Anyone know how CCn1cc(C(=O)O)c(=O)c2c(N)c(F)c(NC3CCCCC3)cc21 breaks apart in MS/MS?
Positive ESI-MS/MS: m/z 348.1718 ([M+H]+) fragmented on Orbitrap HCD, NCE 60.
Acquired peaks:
Medium, 5 to 30%: 165.0822, 192.0930 [C10H11FN3+], 302.1298 [C16H17FN3O2+]
Large, over 30%: 152.0617, 219.0439, 220.0516 [C10H7FN3O2+], 237.0543, 238.0621 [C10H9FN3O3+], 248.0828 [C12H11FN3O2+], 258.0671 [C13H9FN3O2+], 330.1607 [C18H21FN3O2+], 348.1711 [C18H23FN3O3+]
